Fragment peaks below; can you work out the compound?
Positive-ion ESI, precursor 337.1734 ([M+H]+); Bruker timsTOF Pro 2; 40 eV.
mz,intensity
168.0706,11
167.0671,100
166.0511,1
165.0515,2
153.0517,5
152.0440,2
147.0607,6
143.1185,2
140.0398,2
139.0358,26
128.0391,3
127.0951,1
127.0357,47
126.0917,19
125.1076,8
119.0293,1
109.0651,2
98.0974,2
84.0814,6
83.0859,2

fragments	167.0671 C10H9F2+; 139.0358 C8H5F2+; 127.0357 C7H5F2+
formula	C18H22F2N2O2
smiles	CC1(C)NC(=O)CCC1NC(=O)C1(c2ccc(F)cc2F)CCC1
